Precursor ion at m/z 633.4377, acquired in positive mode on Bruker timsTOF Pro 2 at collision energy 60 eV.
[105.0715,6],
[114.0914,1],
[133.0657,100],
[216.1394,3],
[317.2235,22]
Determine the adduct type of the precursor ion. [2M+H]+
Calculate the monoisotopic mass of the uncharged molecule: 316.2151
Candidate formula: C19H28N2O2
What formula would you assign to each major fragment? 317.2235 C19H29N2O2+, 133.0657 C9H9O+, 105.0715 C8H9+
Record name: 4-[1-(2,3-dimethylbenzoyl)piperidin-4-yl]-3-methylmorpholine
Q: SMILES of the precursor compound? Cc1cccc(C(=O)N2CCC(N3CCOCC3C)CC2)c1C
